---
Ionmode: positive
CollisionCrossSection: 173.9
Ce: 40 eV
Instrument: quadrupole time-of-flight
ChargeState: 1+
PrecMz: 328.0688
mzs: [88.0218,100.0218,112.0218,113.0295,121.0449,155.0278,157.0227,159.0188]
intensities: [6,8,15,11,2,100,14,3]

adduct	[M+H]+
neutral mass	327.0608
formula	C14H15ClFN3OS
fragments	155.0278 C6H7N2OS+, 112.0218 C5H6NS+, 100.0218 C4H6NS+
rdbe	8
smiles	c1(CNC(=O)NC(C)c2ccc(F)cc2Cl)cnc(C)s1
